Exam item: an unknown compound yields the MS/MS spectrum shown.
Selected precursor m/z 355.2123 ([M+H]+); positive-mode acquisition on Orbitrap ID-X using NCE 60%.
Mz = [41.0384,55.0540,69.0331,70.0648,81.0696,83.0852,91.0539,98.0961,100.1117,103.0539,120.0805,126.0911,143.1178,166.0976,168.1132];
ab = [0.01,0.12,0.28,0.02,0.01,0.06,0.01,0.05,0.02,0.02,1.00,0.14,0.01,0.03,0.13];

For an [M+H]+ ion, the uncharged species has mass 355.2123 - 1.0073 = 354.2050 Da.
Within 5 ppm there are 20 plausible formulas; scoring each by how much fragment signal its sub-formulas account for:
C15H27ClN8 +0.9 ppm, 71%
C20H26N4O2 -1.6 ppm, 100%
C13H23FN10O +2.8 ppm, 100%
C13H26N10S -3.5 ppm, 69%
C17H27FN4O3 -4.8 ppm, 100%
Candidate C20H26N4O2 preferred (-1.6 ppm, RDBE 10); candidates such as C13H23FN10O achieve the same coverage only with more heteroatom kinds.
Peak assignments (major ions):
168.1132 C8H14N3O+, loss of C12H13NO
120.0805 C8H10N+, loss of C12H17N3O2
83.0852 C6H11+, loss of C14H16N4O2
69.0331 C4H5O+, loss of C16H22N4O
55.0540 C4H7+, loss of C16H20N4O2
The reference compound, O=C(NC(Cc1ccccc1)c1nnc(N2CCCCCC2)o1)C1CC1, has the formula C20H26N4O2.
Closely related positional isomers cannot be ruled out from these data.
